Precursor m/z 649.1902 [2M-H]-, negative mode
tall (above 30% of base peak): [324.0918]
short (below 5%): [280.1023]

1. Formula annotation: C15H19NO5S
2. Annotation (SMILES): COc1cc(C(=O)O)ccc1S(=O)(=O)NC1CCCC2CC21
3. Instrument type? Bruker timsTOF Pro 2
4. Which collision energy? 20 eV
5. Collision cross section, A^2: 241.8
